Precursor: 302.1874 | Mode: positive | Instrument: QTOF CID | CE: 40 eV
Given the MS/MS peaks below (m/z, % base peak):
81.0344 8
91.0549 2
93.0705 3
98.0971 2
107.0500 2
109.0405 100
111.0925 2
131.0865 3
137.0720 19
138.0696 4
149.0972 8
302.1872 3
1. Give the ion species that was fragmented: [M+H]+
2. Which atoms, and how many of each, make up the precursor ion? C17H24N3O2+
3. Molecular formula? C17H23N3O2
4. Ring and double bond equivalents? 8
5. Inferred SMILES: CCn1nc(C)cc1C(=O)N1CCC(C)CC1c1ccco1
